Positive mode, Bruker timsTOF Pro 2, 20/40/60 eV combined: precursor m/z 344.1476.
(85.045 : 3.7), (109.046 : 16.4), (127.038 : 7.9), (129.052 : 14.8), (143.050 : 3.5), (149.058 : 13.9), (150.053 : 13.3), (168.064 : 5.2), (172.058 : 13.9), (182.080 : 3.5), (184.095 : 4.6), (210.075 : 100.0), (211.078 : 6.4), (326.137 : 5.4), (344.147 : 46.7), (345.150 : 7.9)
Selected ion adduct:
[M+H]+
Which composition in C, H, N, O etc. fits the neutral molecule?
C17H20F3NO3
Inferred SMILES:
O=C(N1CCC(C(O)C(F)(F)F)CC1)C1(O)Cc2ccccc2C1
